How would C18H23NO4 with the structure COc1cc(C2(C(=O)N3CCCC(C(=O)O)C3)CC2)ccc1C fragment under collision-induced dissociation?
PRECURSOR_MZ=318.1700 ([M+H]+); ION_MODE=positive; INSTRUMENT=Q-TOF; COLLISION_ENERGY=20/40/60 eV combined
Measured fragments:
strong (>30%): 161.0966 [C11H13O+]
medium (5-30%): 146.0733 [C10H10O+] 105.0700 [C8H9+] 318.1706 [C18H24NO4+] 131.0497 [C9H7O+] 189.0915 [C12H13O2+] 91.0544 [C7H7+] 131.0859 [C10H11+] 129.0699 [C10H9+] 128.0617 [C10H8+] 121.0649 [C8H9O+]
weak (<5%): 103.0546 [C8H7+] 290.1737 [C17H24NO3+] 145.0653 [C10H9O+] 116.0626 [C9H8+] 115.0544 [C9H7+] 133.1019 [C10H13+] 300.1604 [C18H22NO3+] 130.0778 [C10H10+] 135.0810 [C9H11O+]
CCS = 175.4
